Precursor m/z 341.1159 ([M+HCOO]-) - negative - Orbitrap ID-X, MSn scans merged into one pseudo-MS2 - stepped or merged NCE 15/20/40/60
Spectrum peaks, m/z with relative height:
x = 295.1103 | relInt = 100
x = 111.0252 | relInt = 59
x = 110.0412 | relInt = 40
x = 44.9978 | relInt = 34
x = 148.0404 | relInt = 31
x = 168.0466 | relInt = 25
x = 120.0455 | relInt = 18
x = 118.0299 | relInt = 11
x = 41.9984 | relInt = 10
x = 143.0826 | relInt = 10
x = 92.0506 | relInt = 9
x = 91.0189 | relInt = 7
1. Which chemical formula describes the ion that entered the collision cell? C15H18FN2O6-
2. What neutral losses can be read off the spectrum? CH2O2 (formic acid from the adduct) to 295.1103
3. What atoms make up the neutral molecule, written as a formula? C14H17FN2O4
4. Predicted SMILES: NC(=O)C1(O)CCN(C(=O)COc2ccccc2F)CC1
